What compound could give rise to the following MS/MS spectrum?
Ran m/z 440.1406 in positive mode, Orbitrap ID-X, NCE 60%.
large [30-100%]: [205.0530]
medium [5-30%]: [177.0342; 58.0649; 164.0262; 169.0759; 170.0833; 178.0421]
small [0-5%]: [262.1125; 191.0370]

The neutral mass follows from [M+H]+ as 440.1406 - 1.0073 = 439.1333 Da.
The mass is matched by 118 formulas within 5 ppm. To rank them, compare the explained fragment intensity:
C26H18FN3O3 +0.2 ppm, 100%
C23H23Cl2N5 +0.6 ppm, 100%
C16H16F3N9O3 +1.1 ppm, 100%
Parsimony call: C23H23Cl2N5 (+0.6 ppm, RDBE 14) beats C26H18FN3O3, which covers the fragments equally but needs more heteroatom kinds.
MS2 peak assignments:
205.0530 C11H10ClN2+, loss of C12H14ClN3
170.0833 C11H10N2+, loss of C12H14Cl2N3
169.0759 C11H9N2+, loss of C12H15Cl2N3
164.0262 C9H7ClN+, loss of C14H17ClN4
58.0649 C3H8N+, loss of C20H16Cl2N4
Answer: C23H23Cl2N5, CN(CCNc1ccnc2cc(Cl)ccc12)CCNc1ccnc2cc(Cl)ccc12
